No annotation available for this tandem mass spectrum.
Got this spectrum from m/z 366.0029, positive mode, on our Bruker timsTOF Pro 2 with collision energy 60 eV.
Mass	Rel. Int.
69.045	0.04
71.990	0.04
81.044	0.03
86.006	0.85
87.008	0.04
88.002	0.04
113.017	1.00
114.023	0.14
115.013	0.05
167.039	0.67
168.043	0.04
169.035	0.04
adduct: [M+H]+
formula: C13H12BrN5OS
smiles: Cc1cn2nc(NCC(=O)Nc3ccc(Br)cc3)sc2n1
